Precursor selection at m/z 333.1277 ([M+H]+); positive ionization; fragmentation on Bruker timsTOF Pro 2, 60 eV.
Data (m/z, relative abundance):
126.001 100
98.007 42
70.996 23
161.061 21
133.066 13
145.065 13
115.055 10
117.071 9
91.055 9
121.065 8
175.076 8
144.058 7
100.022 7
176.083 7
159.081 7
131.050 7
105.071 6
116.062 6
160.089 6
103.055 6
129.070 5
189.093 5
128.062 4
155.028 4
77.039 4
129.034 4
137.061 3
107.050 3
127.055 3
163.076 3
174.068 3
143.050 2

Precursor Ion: C17H21N2O3S+
Formula: C17H20N2O3S
Name: 5-{3-[(3,5-dimethoxyphenyl)methyl]azetidine-1-carbonyl}-4-methyl-1,3-thiazole
Smiles: COc1cc(CC2CN(C(=O)c3scnc3C)C2)cc(OC)c1
